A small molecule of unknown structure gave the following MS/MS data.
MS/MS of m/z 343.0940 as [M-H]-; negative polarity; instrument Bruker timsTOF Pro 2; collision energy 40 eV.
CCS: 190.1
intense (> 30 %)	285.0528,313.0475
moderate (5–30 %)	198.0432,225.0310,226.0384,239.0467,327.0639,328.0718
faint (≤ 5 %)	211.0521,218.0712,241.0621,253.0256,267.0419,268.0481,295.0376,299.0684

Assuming [M-H]-, what neutral mass results? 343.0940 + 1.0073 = 344.1013 Da.
95 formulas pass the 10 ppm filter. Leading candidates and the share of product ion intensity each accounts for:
C17H16N2O6 +1.3 ppm, 98%
C15H18F2N2O3S +1.9 ppm, 97%
C14H20ClF3O4 +3.1 ppm, 98%
C13H20F3O5P +3.6 ppm, 99%
C11H17N6O5P +4.3 ppm, 93%
Coverage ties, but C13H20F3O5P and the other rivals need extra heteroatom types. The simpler C17H16N2O6 is right (+1.3 ppm; RDBE 11).
MS2 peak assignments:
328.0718 C16H12N2O6-, loss of a methyl radical (CH3)
327.0639 C16H11N2O6-, loss of CH4
313.0475 C15H9N2O6-, loss of C2H6
299.0684 C15H11N2O5-, loss of C2H4O
285.0528 C14H9N2O5-, loss of C3H6O
267.0419 C14H7N2O4-, loss of C3H8O2
241.0621 C13H9N2O3-, loss of C4H6O3
239.0467 C13H7N2O3-, loss of C4H8O3
The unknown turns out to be methyl 5-[(6,7-dimethoxy-4-oxo-3,4-dihydroquinazolin-2-yl)methyl]furan-2-carboxylate; its formula is C17H16N2O6 and its SMILES is COC(=O)c1ccc(Cc2nc3cc(OC)c(OC)cc3c(=O)[nH]2)o1.
